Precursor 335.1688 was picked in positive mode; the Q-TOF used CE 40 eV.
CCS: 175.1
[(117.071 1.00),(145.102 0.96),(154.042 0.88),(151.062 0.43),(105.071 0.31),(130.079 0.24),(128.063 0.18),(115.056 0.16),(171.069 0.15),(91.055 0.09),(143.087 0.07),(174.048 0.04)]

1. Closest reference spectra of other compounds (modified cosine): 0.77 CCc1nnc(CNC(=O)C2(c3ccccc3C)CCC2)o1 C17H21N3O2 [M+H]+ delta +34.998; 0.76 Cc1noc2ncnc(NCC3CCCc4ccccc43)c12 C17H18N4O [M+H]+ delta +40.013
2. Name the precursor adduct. [M+H]+
3. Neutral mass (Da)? 334.1605
4. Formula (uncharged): C17H20F2N4O
5. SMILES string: Cc1cccc(C2(NC(=O)Nc3cnn(C)c3C(F)F)CCC2)c1
